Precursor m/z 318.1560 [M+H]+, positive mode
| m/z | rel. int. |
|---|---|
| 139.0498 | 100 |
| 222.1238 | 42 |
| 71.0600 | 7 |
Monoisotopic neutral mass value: 317.1488
Possible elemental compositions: C15H19N5O3 (-0.2 ppm), C11H24FNO8 (+0.4 ppm), C14H23NO7 (+4.0 ppm); 16 CHNOPSFCl formulas within 5 ppm
Suggest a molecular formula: C15H19N5O3
Anyone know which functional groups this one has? amide; methoxy; piperidine; pyrazole; pyrimidine
Inferred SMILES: COc1nn(C)cc1C(=O)N1CCCC(Oc2ccncn2)C1
Which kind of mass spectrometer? Orbitrap ID-X
Which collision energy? stepped or merged NCE 20/30/60
